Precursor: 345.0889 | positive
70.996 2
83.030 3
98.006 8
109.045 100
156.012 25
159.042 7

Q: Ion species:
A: [M+H]+
Q: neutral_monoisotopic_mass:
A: 344.0806
Q: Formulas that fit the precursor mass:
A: C8H15F3N8S2 (+0.9 ppm), C16H19F2O2PS (+1.4 ppm), C15H15F3N2O2S (+2.9 ppm), C15H18F2N2OS2 (-3.6 ppm), C14H13N6O3P (+8.6 ppm); 109 CHNOPSFCl formulas within 10 ppm
Q: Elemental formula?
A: C15H15F3N2O2S
Q: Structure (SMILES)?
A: COCc1nc(C(=O)N(C)C(c2ccccc2)C(F)(F)F)cs1
Q: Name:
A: 2-(methoxymethyl)-N-methyl-N-(2,2,2-trifluoro-1-phenylethyl)-1,3-thiazole-4-carboxamide
Q: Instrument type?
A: Bruker timsTOF Pro 2
Q: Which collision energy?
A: 60 eV
Q: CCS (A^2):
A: 174.9
